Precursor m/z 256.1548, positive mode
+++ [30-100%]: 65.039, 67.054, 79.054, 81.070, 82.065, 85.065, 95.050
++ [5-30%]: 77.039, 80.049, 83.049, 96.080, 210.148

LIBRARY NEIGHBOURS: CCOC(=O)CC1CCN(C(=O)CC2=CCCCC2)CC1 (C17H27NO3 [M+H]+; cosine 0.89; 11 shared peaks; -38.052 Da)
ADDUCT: [M+H]+
FORMULA: C13H21NO4
FRAGMENTS: 95.050 C6H7O+, 85.065 C5H9O+, 82.065 C5H8N+, 81.070 C6H9+, 79.054 C6H7+, 77.039 C6H5+, 67.054 C5H7+, 65.039 C5H5+
GROUPS: carboxylic acid, amide, alcohol, piperidine
SMILES: O=C(O)CC1CCN(C(=O)C2(O)CCCC2)CC1
INSTRUMENT: Bruker timsTOF Pro 2
COLLISION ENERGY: 60 eV
CCS: 158.8
